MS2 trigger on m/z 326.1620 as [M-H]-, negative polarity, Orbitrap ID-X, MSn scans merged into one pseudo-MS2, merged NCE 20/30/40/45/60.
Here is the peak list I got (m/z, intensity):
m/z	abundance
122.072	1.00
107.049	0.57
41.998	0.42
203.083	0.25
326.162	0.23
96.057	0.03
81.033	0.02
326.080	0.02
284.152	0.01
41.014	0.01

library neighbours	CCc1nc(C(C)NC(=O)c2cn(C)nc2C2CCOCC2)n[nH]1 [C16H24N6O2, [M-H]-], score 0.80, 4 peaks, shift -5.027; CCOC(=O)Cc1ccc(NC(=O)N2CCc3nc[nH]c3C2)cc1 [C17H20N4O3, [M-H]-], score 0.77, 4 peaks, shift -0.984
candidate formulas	C13H26FNO7 (-0.2 ppm), C17H21N5O2 (-0.8 ppm), C9H23ClFN9O (-1.6 ppm), C12H22ClN9 (+1.9 ppm), C16H25NO6 (+3.3 ppm); 14 CHNOPSFCl formulas within 5 ppm
formula	C17H21N5O2
precursor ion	C17H20N5O2-
fragments	203.083 C11H11N2O2-; 122.072 C6H8N3-; 107.049 C5H5N3-; 96.057 C4H6N3-; 41.998 CNO-
diagnostic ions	41.998 = cyanate
groups	amide; benzene ring
smiles	CCc1nc(C(C)NC(=O)c2ccc3c(c2)CCN3C(C)=O)n[nH]1
